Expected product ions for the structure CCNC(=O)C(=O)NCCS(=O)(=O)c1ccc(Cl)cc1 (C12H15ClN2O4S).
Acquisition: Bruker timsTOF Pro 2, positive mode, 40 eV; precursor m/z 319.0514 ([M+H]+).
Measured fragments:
m/e int ion
70.0295 0.022 C3H4NO+
72.0446 0.076 C3H6NO+
75.0237 0.023 C6H3+
111.0000 1.000 C6H4Cl+
139.0064 0.104
143.0813 0.036 C6H11N2O2+
158.9673 0.030 C6H4ClOS+
174.9621 0.702 C6H4ClO2S+
190.9942 0.048 C7H8ClO2S+
202.9930 0.060 C8H8ClO2S+
220.0192 0.146 C8H11ClNO2S+
